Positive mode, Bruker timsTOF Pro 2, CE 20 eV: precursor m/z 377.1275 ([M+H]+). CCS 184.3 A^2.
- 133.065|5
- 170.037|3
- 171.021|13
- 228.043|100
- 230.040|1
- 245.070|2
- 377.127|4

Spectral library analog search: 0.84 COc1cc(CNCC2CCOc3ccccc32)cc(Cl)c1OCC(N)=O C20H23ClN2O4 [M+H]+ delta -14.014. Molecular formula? C19H21ClN2O4. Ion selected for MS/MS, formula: C19H22ClN2O4+. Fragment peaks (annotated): 228.043 C10H11ClNO3+; 171.021 C8H8ClO2+; 133.065 C9H9O+. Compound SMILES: COc1cc(CNC2c3ccccc3CC2O)cc(Cl)c1OCC(N)=O.
